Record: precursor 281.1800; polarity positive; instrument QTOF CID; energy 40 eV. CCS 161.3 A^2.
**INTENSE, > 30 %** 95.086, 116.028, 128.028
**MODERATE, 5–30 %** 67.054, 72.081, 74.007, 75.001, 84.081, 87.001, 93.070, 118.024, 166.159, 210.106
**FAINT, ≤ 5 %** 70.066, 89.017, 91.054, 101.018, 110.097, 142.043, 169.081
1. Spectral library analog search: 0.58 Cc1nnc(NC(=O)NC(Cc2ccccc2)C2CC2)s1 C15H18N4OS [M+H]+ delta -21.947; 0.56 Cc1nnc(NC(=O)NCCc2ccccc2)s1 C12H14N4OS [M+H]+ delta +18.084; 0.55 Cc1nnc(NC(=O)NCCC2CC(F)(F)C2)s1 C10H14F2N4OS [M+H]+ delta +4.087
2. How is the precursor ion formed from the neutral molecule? [M+H]+
3. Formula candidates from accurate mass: C14H24N4S (+2.0 ppm), C13H29ClN2S (-4.5 ppm), C10H24N4O5 (-6.9 ppm), C16H22F2N2 (-8.5 ppm); 12 CHNOPSFCl formulas within 10 ppm
4. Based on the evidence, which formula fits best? C14H24N4S
5. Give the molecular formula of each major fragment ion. 210.106 C10H16N3S+, 166.159 C11H20N+, 128.028 C4H6N3S+, 116.028 C3H6N3S+, 95.086 C7H11+, 84.081 C5H10N+, 72.081 C4H10N+, 67.054 C5H7+
6. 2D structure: Cc1nsc(NCC2CCCCC2N2CCCC2)n1
